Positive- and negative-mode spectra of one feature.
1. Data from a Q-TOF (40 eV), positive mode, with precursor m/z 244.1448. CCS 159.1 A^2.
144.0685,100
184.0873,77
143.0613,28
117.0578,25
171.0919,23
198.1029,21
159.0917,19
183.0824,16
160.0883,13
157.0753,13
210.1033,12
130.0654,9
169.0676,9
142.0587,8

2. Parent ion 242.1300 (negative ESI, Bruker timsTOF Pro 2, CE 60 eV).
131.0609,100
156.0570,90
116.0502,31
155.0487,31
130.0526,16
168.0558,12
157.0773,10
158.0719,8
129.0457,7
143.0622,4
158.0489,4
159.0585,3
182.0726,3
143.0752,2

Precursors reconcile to 243.1375 from 244.1448 as [M+H]+; 243.1373 from 242.1300 as [M-H]-.
Q: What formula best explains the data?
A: C14H17N3O
Q: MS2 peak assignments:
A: from the [M-H]- precursor, 168.0558 C10H6N3-, 158.0719 C9H8N3-, 156.0570 C9H6N3-, 131.0609 C8H7N2-, 130.0526 C8H6N2-
Q: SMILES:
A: Cc1ccc2ncnc(NC3(C(C)O)CC3)c2c1
